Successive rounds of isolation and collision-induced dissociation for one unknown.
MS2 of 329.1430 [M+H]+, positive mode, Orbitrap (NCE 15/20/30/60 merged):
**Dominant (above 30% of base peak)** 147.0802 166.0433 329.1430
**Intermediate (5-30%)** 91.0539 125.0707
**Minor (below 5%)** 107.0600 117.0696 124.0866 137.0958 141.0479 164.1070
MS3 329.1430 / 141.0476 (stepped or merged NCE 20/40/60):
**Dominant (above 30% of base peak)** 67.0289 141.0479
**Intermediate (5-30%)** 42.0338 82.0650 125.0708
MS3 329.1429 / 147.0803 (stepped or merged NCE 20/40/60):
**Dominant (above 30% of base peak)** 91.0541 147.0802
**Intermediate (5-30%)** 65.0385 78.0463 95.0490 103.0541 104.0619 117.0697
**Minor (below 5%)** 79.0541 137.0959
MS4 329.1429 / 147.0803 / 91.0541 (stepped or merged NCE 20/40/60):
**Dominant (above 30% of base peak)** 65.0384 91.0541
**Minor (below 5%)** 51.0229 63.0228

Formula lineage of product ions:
C17H21N4OS+, minus C7H10N4S gives C10H11O+, minus C3H4O gives C7H7+
Top-ranked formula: C17H20N4OS. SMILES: c1cc(C(=O)NC(=S)Nc2nc(C)cc(C)n2)ccc1C(C)C.
